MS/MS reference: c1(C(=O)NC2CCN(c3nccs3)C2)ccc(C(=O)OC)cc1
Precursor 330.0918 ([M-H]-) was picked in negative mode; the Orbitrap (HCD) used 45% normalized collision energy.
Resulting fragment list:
121.0288 | 100 [C7H5O2-] / 99.0015 | 26 [C3H3N2S-] / 41.9980 | 18 [CNO-] / 218.0812 | 16 [C12H12NO3-] / 177.0547 | 15 [C10H9O3-] / 330.0905 | 6 [C16H16N3O3S-] / 97.9939 | 5 [C3H2N2S-] / 120.0210 | 5 / 113.0171 | 4 [C4H5N2S-] / 195.0110 | 4 / 56.9799 | 3 / 178.0504 | 3 [C9H8NO3-] / 149.0600 | 2
